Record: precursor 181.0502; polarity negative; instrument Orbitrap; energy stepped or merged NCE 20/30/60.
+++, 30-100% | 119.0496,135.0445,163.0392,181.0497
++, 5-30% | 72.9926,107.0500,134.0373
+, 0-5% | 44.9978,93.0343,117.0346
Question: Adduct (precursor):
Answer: [M-H]-
Question: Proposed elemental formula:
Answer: C9H10O4
Question: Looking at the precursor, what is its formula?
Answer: C9H9O4-
Question: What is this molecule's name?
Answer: (+-)-3-(4-Hydroxyphenyl)lactic acid
Question: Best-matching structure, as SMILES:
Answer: O=C(O)C(O)Cc1ccc(O)cc1
